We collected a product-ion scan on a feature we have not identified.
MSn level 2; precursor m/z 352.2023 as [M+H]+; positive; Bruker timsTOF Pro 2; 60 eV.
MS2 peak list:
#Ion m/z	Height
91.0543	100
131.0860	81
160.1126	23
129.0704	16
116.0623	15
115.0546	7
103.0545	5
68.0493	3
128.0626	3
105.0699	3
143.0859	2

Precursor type [M+H]+; M(neutral) = 352.2023 - 1.0073 = 351.1950 Da.
We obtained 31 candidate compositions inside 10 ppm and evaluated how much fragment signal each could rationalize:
C14H25N9S -1.0 ppm, 99%
C21H25N3O2 +1.0 ppm, 99%
C17H21N9 +8.6 ppm, 99%
On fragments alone C21H25N3O2 and C17H21N9 are a draw. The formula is C21H25N3O2 (+1.0 ppm, RDBE 11).
Formulas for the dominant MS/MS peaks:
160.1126 C11H14N+, loss of C10H12N2O2
131.0860 C10H11+, loss of C11H15N3O2
129.0704 C10H9+, loss of C11H17N3O2
116.0623 C9H8+, loss of C12H18N3O2
115.0546 C9H7+, loss of C12H19N3O2
103.0545 C8H7+, loss of C13H19N3O2
91.0543 C7H7+, loss of C14H19N3O2; benzyl/tropylium
Proposed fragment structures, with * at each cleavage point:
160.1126 *CN1CCC(c2ccccc2)C1
131.0860 *CCC(C*)c1ccccc1
129.0704 *CCC(C*)c1ccccc1
Note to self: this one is C(NC(=O)CN1CCC(c2ccccc2)C1)(C(=O)NC)c1ccccc1, C21H25N3O2.
